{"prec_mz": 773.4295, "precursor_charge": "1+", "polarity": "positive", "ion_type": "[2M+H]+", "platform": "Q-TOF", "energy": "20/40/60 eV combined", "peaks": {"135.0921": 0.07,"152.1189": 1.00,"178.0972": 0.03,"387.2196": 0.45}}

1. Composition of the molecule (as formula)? C21H27FN4O2
2. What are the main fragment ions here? 387.2196 C21H28FN4O2+, 135.0921 C8H11N2+
3. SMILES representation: O=C(NCC1(c2ccc(F)cc2)CCOCC1)N1CCCCC1c1cc[nH]n1
